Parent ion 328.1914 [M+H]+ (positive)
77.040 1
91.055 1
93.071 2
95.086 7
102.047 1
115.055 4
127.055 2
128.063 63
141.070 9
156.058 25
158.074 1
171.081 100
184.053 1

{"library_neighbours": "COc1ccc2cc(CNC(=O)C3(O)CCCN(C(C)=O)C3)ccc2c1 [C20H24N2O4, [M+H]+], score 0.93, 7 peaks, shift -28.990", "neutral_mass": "327.1834", "formula": "C20H25NO3", "fragments": "171.081 C12H11O+, 156.058 C11H8O+, 141.070 C11H9+, 128.063 C10H8+, 115.055 C9H7+, 95.086 C7H11+", "groups": "amide; alcohol; methoxy; benzene ring", "smiles": "COc1ccc2cccc(CC(=O)NC3CCC(CO)CC3)c2c1", "instrument": "Bruker timsTOF Pro 2", "collision_energy": "60 eV", "ccs": "183.5"}
